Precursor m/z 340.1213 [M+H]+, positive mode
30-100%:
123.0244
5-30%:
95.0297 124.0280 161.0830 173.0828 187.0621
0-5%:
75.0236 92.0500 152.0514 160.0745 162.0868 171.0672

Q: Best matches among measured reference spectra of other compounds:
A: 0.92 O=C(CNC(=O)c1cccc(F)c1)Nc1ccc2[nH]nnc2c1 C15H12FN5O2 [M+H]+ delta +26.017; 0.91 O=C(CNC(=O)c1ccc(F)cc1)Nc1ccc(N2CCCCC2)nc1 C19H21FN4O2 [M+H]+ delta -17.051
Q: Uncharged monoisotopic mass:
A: 339.1132
Q: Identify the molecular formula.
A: C17H14FN5O2
Q: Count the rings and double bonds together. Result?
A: 13
Q: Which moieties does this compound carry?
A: amide; benzene ring; aryl fluoride
Q: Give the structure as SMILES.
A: O=C(CNC(=O)c1ccccc1F)Nc1cccc(-n2cnnc2)c1
Q: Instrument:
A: Bruker timsTOF Pro 2
Q: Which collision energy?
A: 40 eV
Q: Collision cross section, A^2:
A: 190.1
